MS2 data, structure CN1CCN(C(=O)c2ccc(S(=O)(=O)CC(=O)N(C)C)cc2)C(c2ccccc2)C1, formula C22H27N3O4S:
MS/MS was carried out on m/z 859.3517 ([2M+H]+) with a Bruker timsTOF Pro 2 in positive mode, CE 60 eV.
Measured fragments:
**above 30% of base peak** 297.091
**5-30%** 134.097 [C9H12N+]
CCS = 285.7
